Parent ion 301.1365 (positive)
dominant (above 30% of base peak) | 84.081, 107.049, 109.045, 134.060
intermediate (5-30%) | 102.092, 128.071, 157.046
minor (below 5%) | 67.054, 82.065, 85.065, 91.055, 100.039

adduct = [M+H]+
formula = C14H18F2N2O3
precursor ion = C14H19F2N2O3+
groups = alcohol; urea; benzene ring; piperidine
smiles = O=C(NCc1ccccc1OC(F)F)N1CCC(O)CC1
name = N-{[2-(difluoromethoxy)phenyl]methyl}-4-hydroxypiperidine-1-carboxamide
instrument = Bruker timsTOF Pro 2
collision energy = 40 eV
ccs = 165.9
